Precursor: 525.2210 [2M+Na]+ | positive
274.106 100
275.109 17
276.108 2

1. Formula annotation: C13H17NO4
2. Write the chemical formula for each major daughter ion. 274.106 C13H17NNaO4+
3. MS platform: Bruker timsTOF Pro 2
4. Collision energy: stepped 20/40/60 eV
5. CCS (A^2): 221.3
